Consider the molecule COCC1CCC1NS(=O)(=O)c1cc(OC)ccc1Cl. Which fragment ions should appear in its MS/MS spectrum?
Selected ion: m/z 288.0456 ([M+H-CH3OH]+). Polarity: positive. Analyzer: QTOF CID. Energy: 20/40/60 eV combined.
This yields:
+++ [above 30% of base peak] at m/z 77.0385 / 111.0001 / 125.9872 / 141.0105.
++ [5-30%] at m/z 204.9722 / 288.0444.
Ion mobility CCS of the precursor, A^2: 158.3
